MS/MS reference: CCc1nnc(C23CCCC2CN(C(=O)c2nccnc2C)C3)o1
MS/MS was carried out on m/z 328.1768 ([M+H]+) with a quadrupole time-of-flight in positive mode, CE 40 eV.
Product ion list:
93.0450/1000 = C5H5N2+, 108.0811/46 = C7H10N+
121.0402/97 = C6H5N2O+, 150.0665/40 = C7H8N3O+
179.1181/63 = C10H15N2O+, 206.1289/40 = C11H16N3O+
272.1506/30 = C14H18N5O+, 328.1773/63 = C17H22N5O2+
Collision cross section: 175.2
